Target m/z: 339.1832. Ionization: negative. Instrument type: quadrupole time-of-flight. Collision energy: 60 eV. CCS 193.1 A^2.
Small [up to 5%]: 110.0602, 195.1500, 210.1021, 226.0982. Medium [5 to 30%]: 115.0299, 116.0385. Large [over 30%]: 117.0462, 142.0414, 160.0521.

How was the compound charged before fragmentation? [M-H]-
Formula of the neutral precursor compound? C19H24N4O2
2D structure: CC(NC(=O)C1(NC(=O)c2ccc3[nH]ncc3c2)CCCC1)C1CC1
